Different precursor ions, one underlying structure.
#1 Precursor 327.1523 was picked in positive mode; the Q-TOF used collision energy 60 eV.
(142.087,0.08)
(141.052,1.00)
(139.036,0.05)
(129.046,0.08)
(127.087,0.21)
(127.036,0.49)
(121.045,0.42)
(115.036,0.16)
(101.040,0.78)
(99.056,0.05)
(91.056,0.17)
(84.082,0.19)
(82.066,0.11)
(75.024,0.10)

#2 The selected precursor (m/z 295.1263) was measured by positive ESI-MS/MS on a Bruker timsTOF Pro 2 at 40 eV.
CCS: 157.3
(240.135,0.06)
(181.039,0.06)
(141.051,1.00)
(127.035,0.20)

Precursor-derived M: 326.1450 from 327.1523 as [M+H]+; 326.1452 from 295.1263 as [M+H-CH3OH]+.
Give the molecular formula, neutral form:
C16H20F2N2O3
Determine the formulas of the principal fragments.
from the [M+H]+ precursor, 141.052 C8H7F2+; 127.087 C6H11N2O+; 127.036 C7H5F2+; 115.036 C6H5F2+; 84.082 C5H10N+
Please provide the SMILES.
C1CC(NC(=O)CCc2cccc(F)c2F)CCN1C(=O)OC
